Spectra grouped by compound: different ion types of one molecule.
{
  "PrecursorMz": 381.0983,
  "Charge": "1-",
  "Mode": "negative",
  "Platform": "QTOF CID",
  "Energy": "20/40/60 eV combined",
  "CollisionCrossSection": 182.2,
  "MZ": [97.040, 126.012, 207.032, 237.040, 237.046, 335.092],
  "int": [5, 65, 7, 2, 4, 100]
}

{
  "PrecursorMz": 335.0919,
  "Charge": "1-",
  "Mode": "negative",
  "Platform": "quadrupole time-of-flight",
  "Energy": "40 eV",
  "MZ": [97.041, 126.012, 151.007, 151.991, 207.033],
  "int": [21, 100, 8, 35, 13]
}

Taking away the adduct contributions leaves 336.1001 from 381.0983 as [M+HCOO]-, 336.0992 from 335.0919 as [M-H]-.
1. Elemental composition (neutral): C15H17ClN4O3
2. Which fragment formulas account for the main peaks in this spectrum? from the [M-H]- precursor, 207.033 C10H8ClN2O-, 151.991 C7H3ClNO-, 151.007 C7H4ClN2-, 126.012 C6H5ClN-, 97.041 C4H5N2O-
3. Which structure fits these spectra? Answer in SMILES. Cn1cc(OC2COCC2NC(=O)Cc2ccncc2Cl)cn1
